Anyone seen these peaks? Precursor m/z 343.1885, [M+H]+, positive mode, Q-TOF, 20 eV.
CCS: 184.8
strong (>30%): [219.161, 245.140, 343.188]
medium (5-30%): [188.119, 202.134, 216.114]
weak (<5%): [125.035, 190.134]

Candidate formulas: C17H22N6O2 (+2.3 ppm), C16H32ClFO2S (+4.9 ppm), C19H28F2OS (-4.9 ppm), C18H31O2PS (+8.7 ppm); 46 CHNOPSFCl formulas within 10 ppm. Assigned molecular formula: C17H22N6O2. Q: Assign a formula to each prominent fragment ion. 245.140 C13H17N4O+; 219.161 C12H19N4+; 216.114 C12H14N3O+. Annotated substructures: amide, pyrrolidine, imidazole. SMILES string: Cn1c(C(=O)N2CC(c3nc(C4CC4)n[nH]3)C(C3CC3)C2)c[nH]c1=O.
